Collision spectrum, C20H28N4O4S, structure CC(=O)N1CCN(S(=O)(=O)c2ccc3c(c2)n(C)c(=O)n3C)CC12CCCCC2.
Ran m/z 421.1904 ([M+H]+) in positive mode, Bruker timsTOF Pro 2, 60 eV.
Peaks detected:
(85.077, 10) C4H9N2+,(86.060, 8) C4H8NO+,(92.051, 9) C6H6N+,(93.070, 10) C7H9+,(95.086, 20) C7H11+,(96.082, 8) C6H10N+,(110.097, 7) C7H12N+,(118.053, 6) C7H6N2+,(122.097, 18) C8H12N+,(124.113, 100) C8H14N+,(133.077, 22) C8H9N2+,(149.072, 11) C8H9N2O+,(161.072, 98) C9H9N2O+,(163.087, 8) C9H11N2O+,(177.067, 33),(209.039, 9)
Collision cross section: 203.0
